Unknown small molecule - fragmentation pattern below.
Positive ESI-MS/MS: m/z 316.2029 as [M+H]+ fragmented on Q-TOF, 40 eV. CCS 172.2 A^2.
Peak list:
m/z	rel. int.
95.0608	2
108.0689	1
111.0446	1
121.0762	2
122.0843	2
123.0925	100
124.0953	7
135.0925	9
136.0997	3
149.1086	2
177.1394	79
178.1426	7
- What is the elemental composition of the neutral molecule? C18H25N3O2
- Proposed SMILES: C1(C)(C)CN(C(=O)CCOCC#C)C1c1nccn1CC1CC1
